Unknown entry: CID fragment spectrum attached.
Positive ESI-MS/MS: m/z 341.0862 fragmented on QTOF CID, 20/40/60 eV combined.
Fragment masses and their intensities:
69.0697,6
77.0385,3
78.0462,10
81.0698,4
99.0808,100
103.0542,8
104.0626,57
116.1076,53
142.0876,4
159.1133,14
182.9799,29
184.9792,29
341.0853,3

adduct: [M+H]+
neutral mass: 340.0786
precursor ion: C15H22BrN2O2+
fragments: 182.9799 C8H8Br+; 159.1133 C7H15N2O2+; 116.1076 C6H14NO+; 104.0626 C8H8+; 103.0542 C8H7+; 99.0808 C6H11O+; 78.0462 C6H6+; 69.0697 C5H9+
diagnostic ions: 77.0385 = phenyl
formula: C15H21BrN2O2
rdbe: 6
groups: urea, benzene ring, aryl bromide
smiles: CC(NC(=O)NCC1CCOCC1)c1ccc(Br)cc1
